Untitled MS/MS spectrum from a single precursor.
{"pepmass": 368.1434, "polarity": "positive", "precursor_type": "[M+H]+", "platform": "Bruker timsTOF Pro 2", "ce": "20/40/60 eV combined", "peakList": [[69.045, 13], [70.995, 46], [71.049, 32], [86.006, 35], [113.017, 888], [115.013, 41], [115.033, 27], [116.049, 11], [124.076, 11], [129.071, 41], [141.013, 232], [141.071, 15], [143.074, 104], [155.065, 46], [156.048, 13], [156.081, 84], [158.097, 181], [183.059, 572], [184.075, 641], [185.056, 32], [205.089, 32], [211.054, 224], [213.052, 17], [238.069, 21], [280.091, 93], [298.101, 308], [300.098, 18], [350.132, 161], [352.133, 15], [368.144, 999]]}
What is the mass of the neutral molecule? 367.1354. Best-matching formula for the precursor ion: C20H22N3O2S+. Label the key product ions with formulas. 298.101 C16H16N3OS+, 184.075 C12H10NO+, 183.059 C8H11N2OS+, 141.013 C5H5N2OS+, 113.017 C4H5N2S+. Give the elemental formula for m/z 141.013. C5H5N2OS+. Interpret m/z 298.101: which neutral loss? C4H6O. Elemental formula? C20H21N3O2S. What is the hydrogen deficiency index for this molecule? 12. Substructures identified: amide; benzene ring; thiazole. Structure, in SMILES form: Cc1ccc2ccccc2c1NC(=O)Cc1csc(NC(=O)C(C)C)n1. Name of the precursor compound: 2-methyl-N-(4-{[(2-methylnaphthalen-1-yl)carbamoyl]methyl}-1,3-thiazol-2-yl)propanamide.
